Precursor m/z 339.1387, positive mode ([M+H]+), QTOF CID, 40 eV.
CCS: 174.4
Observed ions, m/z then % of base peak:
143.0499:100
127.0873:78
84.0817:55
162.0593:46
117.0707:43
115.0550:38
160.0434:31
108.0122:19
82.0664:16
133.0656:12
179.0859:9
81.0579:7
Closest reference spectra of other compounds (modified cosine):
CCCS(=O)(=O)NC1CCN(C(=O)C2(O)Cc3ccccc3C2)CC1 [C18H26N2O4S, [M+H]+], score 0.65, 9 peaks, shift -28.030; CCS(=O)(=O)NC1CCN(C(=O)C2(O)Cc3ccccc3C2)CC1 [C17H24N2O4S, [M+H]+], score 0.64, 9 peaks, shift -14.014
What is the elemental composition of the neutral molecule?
C16H22N2O4S
Propose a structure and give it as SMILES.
CS(=O)(=O)N1CCC(CNC(=O)C2(O)Cc3ccccc3C2)C1
